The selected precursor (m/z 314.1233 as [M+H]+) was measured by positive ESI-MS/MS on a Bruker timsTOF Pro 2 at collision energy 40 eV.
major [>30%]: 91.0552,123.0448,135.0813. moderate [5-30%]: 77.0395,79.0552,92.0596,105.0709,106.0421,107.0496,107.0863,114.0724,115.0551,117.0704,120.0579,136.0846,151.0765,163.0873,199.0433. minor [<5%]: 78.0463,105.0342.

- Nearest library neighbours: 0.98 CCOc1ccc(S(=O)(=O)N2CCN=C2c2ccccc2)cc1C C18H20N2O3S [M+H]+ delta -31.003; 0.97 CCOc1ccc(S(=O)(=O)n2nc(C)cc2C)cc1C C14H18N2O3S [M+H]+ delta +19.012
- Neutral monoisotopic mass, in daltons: 313.1148
- Give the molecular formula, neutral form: C15H20FNO3S
- The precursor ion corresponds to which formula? C15H21FNO3S+
- Main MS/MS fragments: 199.0433 C9H11O3S+; 117.0704 C9H9+; 107.0496 C7H7O+
- Can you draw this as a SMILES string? CCOc1ccc(S(=O)(=O)N2CC3C(CF)C3C2)cc1C
